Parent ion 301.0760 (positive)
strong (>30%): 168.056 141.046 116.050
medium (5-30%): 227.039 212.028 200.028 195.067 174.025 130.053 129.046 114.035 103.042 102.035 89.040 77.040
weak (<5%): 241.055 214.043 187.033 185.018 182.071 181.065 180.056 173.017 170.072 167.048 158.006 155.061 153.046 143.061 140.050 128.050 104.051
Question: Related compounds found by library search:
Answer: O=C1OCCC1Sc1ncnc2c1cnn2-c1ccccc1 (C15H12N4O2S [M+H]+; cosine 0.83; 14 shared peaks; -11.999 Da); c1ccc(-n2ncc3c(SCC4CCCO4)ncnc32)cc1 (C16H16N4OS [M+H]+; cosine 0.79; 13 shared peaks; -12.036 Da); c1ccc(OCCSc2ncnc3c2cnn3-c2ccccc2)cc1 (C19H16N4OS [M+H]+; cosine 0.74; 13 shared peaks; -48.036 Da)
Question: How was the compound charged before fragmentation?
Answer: [M+H]+
Question: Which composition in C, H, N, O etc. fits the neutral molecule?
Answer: C14H12N4O2S
Question: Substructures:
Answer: ester; methoxy; thioether; benzene ring; pyrazole; pyrimidine
Question: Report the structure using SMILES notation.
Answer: C(Sc1ncnc2c1cnn2-c1ccccc1)C(=O)OC
Question: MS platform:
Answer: Bruker timsTOF Pro 2
Question: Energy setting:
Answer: 60 eV
Question: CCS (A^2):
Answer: 165.9
